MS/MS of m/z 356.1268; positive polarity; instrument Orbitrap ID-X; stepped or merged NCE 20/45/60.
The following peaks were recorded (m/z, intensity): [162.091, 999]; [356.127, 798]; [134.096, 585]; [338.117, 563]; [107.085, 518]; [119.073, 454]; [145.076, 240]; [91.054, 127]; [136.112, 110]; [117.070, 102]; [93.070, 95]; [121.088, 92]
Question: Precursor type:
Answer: [M+H]+
Question: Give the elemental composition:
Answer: C18H18ClN5O
Question: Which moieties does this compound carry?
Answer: amide; pyridine; pyrazole; aryl chloride
Question: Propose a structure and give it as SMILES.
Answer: n1c(C(C)C)ccc(C(=O)Nc2ccn(-c3ncccc3Cl)n2)c1C
